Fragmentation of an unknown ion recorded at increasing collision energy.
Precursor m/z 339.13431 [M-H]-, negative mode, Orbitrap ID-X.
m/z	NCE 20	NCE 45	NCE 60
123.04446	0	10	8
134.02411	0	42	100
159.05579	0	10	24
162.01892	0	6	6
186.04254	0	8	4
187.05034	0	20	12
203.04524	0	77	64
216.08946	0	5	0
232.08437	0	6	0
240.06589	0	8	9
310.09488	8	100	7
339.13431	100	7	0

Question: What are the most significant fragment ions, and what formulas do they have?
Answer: 310.09488 C17H14N2O4-; 203.04524 C10H7N2O3-; 187.05034 C10H7N2O2-; 159.05579 C9H7N2O-
Question: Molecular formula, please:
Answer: C19H20N2O4
Question: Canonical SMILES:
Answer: CCOc1ccc(-c2n[nH]c(C)c2Oc2cccc(OC)c2)c(O)c1
